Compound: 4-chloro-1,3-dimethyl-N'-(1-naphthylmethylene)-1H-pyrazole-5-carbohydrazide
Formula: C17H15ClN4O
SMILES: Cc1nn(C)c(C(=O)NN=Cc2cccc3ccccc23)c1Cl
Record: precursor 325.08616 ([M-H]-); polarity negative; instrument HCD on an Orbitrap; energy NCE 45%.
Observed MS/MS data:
dominant [30-100%]: 87.99527 / 129.02182 [C5H6ClN2-]
intermediate [5-30%]: 41.99802 [CNO-]
